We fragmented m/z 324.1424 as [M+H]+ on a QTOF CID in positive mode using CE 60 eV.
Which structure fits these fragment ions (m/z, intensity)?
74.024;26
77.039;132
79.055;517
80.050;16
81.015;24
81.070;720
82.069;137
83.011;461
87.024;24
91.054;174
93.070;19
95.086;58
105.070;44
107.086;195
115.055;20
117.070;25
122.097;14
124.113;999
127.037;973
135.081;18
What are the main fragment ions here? 127.037 C4H6F3O+; 124.113 C8H14N+; 81.070 C6H9+. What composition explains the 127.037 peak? C4H6F3O+. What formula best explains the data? C14H20F3NO4. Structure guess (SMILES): CC(OCC(F)(F)F)C(=O)N1C(C(=O)O)CC2CCCCC21.
